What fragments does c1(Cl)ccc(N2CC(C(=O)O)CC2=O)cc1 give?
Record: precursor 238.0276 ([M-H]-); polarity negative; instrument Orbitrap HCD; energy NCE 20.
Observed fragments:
67.019=38  99.009=1000  126.012=60  194.038=898  208.017=153  238.027=491
